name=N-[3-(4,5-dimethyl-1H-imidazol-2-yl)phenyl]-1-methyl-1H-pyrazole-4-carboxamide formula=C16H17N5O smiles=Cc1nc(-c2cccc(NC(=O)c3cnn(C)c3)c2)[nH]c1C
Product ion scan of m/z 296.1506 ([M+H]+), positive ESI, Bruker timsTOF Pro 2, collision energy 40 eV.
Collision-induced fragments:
* 296.151 16 (C16H18N5O+)
* 214.098 24 (C12H12N3O+)
* 189.103 5
* 188.119 16 (C11H14N3+)
* 187.111 4
* 171.092 8 (C11H11N2+)
* 160.100 3
* 109.040 100 (C5H5N2O+)
* 83.061 2 (C4H7N2+)
* 70.066 3
Ion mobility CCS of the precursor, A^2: 179.8
